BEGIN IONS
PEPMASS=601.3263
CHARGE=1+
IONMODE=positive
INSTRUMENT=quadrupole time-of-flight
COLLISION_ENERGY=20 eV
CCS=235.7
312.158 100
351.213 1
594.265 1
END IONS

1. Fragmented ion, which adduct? [2M+Na]+
2. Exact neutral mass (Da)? 289.1678
3. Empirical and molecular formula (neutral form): C17H23NO3
